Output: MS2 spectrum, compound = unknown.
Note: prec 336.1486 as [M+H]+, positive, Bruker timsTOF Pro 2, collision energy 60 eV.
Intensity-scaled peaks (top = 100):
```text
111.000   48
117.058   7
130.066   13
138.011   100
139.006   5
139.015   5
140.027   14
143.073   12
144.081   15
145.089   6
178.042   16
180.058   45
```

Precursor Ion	C17H23ClN3O2+
Fragments	180.058 C10H11ClN+; 138.011 C7H5ClN+; 111.000 C6H4Cl+
Formula	C17H22ClN3O2
Rdbe	8
Smiles	O=C(C1CCN(c2ccccc2Cl)C1)N1CC(NC2COC2)C1
